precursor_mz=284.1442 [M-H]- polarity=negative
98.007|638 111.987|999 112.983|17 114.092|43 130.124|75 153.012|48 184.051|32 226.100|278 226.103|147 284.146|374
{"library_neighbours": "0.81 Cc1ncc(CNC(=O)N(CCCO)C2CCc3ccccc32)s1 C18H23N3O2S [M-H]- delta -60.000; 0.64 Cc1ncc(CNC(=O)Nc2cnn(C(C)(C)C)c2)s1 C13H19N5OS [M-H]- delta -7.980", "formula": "C13H23N3O2S", "fragments": "226.103 C10H16N3OS-; 153.012 C6H5N2OS-; 130.124 C7H16NO-; 114.092 C6H12NO-; 98.007 C4H4NS-", "smiles": "Cc1ncc(CNC(=O)N(CC(C)(C)O)C(C)C)s1", "instrument": "Bruker timsTOF Pro 2", "collision_energy": "20 eV", "ccs": "171.2"}
